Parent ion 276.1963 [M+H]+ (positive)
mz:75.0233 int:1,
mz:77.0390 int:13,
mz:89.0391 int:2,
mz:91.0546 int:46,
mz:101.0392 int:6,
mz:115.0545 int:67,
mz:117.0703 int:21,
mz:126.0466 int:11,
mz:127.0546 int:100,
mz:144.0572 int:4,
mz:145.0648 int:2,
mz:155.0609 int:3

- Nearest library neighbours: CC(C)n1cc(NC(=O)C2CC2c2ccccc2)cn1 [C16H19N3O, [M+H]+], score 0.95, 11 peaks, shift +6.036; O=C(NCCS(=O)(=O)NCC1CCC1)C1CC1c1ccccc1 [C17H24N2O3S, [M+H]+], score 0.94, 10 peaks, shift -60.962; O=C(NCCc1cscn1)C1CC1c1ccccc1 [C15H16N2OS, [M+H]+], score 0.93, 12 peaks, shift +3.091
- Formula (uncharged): C17H25NO2
- Interpreted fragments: 127.0546 C10H7+, 115.0545 C9H7+, 91.0546 C7H7+
- Which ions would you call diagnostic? 91.0546 = benzyl/tropylium, 77.0390 = phenyl
- What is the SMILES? CCC(CC)(CO)CNC(=O)C1CC1c1ccccc1
- What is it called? (1S,2S)-N-(2,2-diethyl-3-hydroxypropyl)-2-phenylcyclopropane-1-carboxamide
- Instrument: Bruker timsTOF Pro 2
- CE: 60 eV
- CCS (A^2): 172.8
